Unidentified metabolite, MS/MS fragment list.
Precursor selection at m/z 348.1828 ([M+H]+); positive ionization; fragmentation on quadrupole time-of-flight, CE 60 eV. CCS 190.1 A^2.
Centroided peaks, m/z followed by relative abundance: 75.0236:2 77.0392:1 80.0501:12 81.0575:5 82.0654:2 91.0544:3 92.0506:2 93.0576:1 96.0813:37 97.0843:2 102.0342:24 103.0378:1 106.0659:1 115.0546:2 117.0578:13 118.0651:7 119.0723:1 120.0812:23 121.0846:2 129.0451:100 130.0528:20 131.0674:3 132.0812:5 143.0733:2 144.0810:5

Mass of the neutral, [M+H]+ basis: 348.1828 - 1.0073 = 347.1755 Da
38 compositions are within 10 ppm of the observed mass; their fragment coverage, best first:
C17H22FN5O2 -0.7 ppm, 98%
C18H26N3O2P -2.1 ppm, 97%
C20H21N5O +2.6 ppm, 96%
C19H26ClN3O -2.6 ppm, 96%
Parsimony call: C20H21N5O (+2.6 ppm, RDBE 13) beats C17H22FN5O2, which covers the fragments equally but needs more heteroatom kinds.
Breaking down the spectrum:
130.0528 C8H6N2+, loss of C12H16N3O
129.0451 C8H5N2+, loss of C12H17N3O
120.0812 C8H10N+, loss of C12H12N4O
117.0578 C8H7N+, loss of C12H15N4O
102.0342 C7H4N+, loss of C13H18N4O
96.0813 C6H10N+, loss of C14H12N4O
80.0501 C5H6N+, loss of C15H16N4O
The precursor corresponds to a C20H21N5O species with structure CN1CCC(CNC(=O)c2cnc3ccccc3n2)C1c1cccnc1.
